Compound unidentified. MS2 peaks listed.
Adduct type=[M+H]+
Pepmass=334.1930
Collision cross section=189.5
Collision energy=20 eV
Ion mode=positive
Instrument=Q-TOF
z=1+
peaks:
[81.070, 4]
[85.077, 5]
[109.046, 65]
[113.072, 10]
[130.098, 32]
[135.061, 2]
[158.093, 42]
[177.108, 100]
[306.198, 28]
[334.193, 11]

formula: C18H24FN3O2
smiles: O=C1CN(CC(=O)NC(c2ccc(F)cc2)C2CCCC2)CCN1
